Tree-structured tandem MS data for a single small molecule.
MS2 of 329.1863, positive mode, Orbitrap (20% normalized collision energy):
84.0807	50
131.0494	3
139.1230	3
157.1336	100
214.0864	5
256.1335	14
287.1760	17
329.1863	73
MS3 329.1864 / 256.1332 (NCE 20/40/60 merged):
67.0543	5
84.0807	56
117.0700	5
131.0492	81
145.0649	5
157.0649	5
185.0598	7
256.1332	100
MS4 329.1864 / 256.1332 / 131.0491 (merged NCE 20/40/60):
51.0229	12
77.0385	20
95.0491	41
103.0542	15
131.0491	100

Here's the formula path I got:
C19H25N2O3+, minus C3H7NO gives C16H18NO2+, minus C7H11NO gives C9H7O+
adduct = [M+H]+
formula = C19H24N2O3
smiles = CC(=O)N(C)C1CCN(C(=O)CCc2cc3ccccc3o2)CC1
